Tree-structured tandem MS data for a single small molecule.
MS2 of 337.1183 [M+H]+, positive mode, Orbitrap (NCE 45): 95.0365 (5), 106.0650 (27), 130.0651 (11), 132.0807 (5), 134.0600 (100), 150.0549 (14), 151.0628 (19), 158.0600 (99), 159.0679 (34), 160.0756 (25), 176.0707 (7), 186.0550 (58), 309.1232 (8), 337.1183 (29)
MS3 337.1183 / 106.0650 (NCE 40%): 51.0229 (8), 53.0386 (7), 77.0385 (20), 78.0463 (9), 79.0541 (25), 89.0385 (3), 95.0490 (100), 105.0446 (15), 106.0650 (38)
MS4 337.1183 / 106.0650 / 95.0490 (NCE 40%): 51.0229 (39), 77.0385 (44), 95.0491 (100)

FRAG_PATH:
C19H17N2O4+, minus C12H9NO4 gives C7H8N+
Formula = C19H16N2O4
Smiles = Cn1c(=O)cc(C(=O)Nc2ccc3c(c2)OCCO3)c2ccccc21
Name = CeMMEC13
